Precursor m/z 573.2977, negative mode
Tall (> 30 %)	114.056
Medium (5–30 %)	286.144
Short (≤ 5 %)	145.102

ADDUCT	[2M-H]-
FORMULA	C17H21NO3
FRAGMENTS	286.144 C17H20NO3-; 145.102 C11H13-; 114.056 C5H8NO2-
SMILES	O=C(O)C1CCN(C(=O)Cc2ccc3c(c2)CCCC3)C1
INSTRUMENT	Bruker timsTOF Pro 2
COLLISION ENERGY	60 eV
CCS	233.7
